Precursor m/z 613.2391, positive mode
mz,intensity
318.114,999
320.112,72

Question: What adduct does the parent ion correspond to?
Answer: [2M+Na]+
Question: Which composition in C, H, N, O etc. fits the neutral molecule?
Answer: C15H21NO3S
Question: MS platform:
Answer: Bruker timsTOF Pro 2
Question: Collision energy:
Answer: 20 eV
Question: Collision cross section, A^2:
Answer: 247.2
